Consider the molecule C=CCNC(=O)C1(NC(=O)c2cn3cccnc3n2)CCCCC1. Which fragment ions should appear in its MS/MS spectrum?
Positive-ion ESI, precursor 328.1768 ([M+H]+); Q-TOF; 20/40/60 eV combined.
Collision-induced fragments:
91.0297;0.02 = C5H3N2+, 118.0408;0.11 = C6H4N3+, 120.0555;0.05 = C6H6N3+, 145.0516;0.03 = C7H5N4+, 146.0358;0.99 = C7H4N3O+, 163.0619;0.04 = C7H7N4O+, 225.1139;0.05 = C13H13N4+, 243.1247;1.00 = C13H15N4O+, 271.1195;0.12 = C14H15N4O2+
